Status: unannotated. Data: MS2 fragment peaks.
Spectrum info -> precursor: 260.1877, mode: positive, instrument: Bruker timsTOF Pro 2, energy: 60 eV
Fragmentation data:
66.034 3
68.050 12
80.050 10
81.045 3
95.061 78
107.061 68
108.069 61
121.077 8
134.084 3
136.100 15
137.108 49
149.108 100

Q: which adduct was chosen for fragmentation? [M+H]+
What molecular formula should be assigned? C14H21N5
Any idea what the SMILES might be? c12nc(CCNCc3c[nH]nc3C)cn1CCCC2
Record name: (2-{5H,6H,7H,8H-imidazo[1,2-a]pyridin-2-yl}ethyl)[(3-methyl-1H-pyrazol-4-yl)methyl]amine
